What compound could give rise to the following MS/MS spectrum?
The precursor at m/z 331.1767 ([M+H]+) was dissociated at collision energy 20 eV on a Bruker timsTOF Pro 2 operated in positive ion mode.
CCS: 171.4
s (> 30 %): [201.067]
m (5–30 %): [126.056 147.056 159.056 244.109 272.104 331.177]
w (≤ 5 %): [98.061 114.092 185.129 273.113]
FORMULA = C17H22N4O3
NAME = 2-[3-(4-oxo-1,4-dihydrocinnolin-1-yl)propanamido]-N-propylpropanamide
SMILES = CCCNC(=O)C(C)NC(=O)CCn1ncc(=O)c2ccccc21
